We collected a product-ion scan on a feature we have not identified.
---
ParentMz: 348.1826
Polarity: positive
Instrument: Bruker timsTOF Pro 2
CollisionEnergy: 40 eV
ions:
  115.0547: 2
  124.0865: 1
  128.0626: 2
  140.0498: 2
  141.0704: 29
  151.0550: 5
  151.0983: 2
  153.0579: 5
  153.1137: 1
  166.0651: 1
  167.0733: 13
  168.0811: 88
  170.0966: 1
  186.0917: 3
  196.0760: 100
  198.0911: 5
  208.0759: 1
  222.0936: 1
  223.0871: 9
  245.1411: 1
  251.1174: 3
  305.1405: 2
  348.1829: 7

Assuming [M+H]+, what neutral mass results? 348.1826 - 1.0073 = 347.1753 Da.
10 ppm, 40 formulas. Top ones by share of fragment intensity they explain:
C17H22FN5O2 -1.2 ppm, 95%
C20H21N5O +2.1 ppm, 99%
C18H26N3O2P -2.7 ppm, 93%
C17H25N5OS -7.7 ppm, 94%
Fragments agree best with C20H21N5O, which has 13 rings plus double bonds and a +2.1 ppm error.
Consistent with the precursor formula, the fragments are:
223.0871 C14H11N2O+, loss of C6H11N3
198.0911 C13H12NO+, loss of C7H10N4
196.0760 C13H10NO+, loss of C7H12N4
168.0811 C12H10N+, loss of C8H12N4O
167.0733 C12H9N+, loss of C8H13N4O
153.0579 C11H7N+, loss of C9H15N4O
151.0550 C12H7+, loss of C8H15N5O
Explained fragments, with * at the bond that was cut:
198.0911 *C(=O)c1ccc(-c2ccccc2)nc1C
196.0760 *C(=O)c1ccc(-c2ccccc2)nc1C
168.0811 *c1ccc(-c2ccccc2)nc1C
167.0733 *c1ccc(-c2ccccc2)nc1C
Identified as C(=O)(c1ccc(-c2ccccc2)nc1C)N1CCn2c(CC)nnc2C1 (molecular formula C20H21N5O).
